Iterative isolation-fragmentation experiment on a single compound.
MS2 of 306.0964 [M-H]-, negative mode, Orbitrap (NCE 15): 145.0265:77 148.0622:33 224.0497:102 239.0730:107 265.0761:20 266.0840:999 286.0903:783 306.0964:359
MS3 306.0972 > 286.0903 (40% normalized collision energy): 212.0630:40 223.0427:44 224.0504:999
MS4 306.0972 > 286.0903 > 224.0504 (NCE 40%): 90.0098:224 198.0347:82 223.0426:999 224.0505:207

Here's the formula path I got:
C14H11F3N5- -(FH)-> C14H10F2N5-
Molecular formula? C14H12F3N5
Identify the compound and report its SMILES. Cn1ncc2c(NCCc3ccc(F)c(F)c3F)ncnc21
